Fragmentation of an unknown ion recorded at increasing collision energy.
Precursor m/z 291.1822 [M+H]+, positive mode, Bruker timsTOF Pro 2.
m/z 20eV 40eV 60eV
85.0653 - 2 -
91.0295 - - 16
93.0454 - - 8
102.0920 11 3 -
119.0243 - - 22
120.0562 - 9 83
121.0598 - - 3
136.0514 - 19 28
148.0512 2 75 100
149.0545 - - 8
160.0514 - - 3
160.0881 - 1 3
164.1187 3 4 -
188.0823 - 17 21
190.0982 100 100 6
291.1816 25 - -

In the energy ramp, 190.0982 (C10H12N3O+) starts as the base peak and 148.0512 (C7H6N3O+) ends as it.
- Determine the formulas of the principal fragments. 190.0982 C10H12N3O+; 188.0823 C10H10N3O+; 148.0512 C7H6N3O+; 136.0514 C6H6N3O+; 120.0562 C6H6N3+; 119.0243 C6H3N2O+; 102.0920 C5H12NO+; 91.0295 C5H3N2+
- What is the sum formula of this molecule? C15H22N4O2
- Tentative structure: O=C(Nc1cccnc1N1CCCC1)N1CCCC1CO
